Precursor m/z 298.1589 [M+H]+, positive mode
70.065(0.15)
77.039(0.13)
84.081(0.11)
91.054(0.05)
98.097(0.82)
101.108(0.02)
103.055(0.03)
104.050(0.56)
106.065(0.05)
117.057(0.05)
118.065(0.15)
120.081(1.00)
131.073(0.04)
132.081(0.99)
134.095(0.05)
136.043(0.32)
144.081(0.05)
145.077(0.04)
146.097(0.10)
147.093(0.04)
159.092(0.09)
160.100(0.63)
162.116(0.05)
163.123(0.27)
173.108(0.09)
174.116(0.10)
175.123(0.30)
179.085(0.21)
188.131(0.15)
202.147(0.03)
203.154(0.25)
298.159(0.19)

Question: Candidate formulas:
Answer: C14H20F5N (+0.1 ppm), C14H23N3O2S (+1.8 ppm), C12H28NO3PS (-3.8 ppm); 22 CHNOPSFCl formulas within 10 ppm
Question: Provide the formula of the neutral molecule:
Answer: C14H23N3O2S
Question: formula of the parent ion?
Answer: C14H24N3O2S+
Question: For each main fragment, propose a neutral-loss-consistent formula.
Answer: 175.123 C11H15N2+, 163.123 C10H15N2+, 160.100 C10H12N2+, 136.043 C4H10NO2S+, 132.081 C9H10N+, 120.081 C8H10N+, 104.050 C7H6N+, 98.097 C6H12N+
Question: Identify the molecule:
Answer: N-[1-(4-phenylpiperazin-1-yl)propan-2-yl]methanesulfonamide
Question: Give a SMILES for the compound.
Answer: C1CN(CC(C)NS(C)(=O)=O)CCN1c1ccccc1
Question: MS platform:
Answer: Bruker timsTOF Pro 2
Question: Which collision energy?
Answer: 40 eV
Question: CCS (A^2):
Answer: 167.8
